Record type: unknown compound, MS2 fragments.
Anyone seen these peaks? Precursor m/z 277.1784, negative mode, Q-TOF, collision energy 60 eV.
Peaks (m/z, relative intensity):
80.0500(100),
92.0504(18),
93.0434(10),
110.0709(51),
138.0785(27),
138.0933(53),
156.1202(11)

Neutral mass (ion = [M-H]-): 277.1784 + 1.0073 = 278.1857 Da.
11 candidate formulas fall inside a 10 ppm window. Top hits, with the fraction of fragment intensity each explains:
C13H22N6O +0.6 ppm, 92%
C10H23FN6O2 -3.5 ppm, 83%
C11H27N4O2P -5.3 ppm, 89%
C12H26N2O5 +5.4 ppm, 14%
The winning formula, C13H22N6O, shows a +0.6 ppm deviation and RDBE 6.
What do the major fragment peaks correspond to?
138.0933 C8H12NO-, loss of C5H9N5
138.0785 C5H8N5-, loss of C8H13NO
110.0709 C5H8N3-, loss of C8H13N3O
92.0504 C6H6N-, loss of C7H15N5O
80.0500 C5H6N-, loss of C8H15N5O
Conclusion: 2-(1-methylpiperidin-4-yl)-1-[2-(1H-1,2,3,4-tetrazol-5-yl)pyrrolidin-1-yl]ethan-1-one, C13H22N6O, N1(C(=O)CC2CCN(C)CC2)CCCC1c1nnn[nH]1.
Spatial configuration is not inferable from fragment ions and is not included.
